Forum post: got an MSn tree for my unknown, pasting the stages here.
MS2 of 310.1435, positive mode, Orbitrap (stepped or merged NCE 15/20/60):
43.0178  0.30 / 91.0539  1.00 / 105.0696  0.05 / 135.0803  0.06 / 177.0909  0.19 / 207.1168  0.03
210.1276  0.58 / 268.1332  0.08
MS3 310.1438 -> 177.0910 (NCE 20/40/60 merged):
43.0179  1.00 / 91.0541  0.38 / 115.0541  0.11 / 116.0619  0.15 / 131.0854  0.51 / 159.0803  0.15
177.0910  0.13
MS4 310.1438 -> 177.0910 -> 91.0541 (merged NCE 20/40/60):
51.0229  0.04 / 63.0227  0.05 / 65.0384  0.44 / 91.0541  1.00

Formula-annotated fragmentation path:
C19H20NO3+ -(C8H7NO)-> C11H13O2+ -(C4H6O2)-> C7H7+
Precursor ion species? [M+H]+. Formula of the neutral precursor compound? C19H19NO3. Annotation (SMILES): CC(=O)OC1C(=O)N(Cc2ccccc2)C1c1ccc(C)cc1.
